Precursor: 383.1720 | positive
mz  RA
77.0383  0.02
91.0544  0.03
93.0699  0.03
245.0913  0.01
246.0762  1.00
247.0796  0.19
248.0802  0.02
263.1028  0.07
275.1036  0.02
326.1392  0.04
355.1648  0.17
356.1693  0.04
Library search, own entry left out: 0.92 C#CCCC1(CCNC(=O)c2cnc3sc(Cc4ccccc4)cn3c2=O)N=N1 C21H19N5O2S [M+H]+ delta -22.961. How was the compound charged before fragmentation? [M+H]+. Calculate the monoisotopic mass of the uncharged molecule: 382.1641. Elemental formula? C20H22N4O4. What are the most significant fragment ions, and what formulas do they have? 355.1648 C20H23N2O4+; 326.1392 C19H20NO4+; 263.1028 C13H15N2O4+; 246.0762 C13H12NO4+; 93.0699 C7H9+. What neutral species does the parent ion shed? N2 (nitrogen) to 355.1648. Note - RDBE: 12. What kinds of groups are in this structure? amide; imide; phenol; benzene ring; alkyne. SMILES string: C#CCCC1(CCNC(=O)c2ccc(N3C(=O)CC(C)(C)C3=O)cc2O)N=N1. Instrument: Bruker timsTOF Pro 2. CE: 20 eV. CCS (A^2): 197.1.
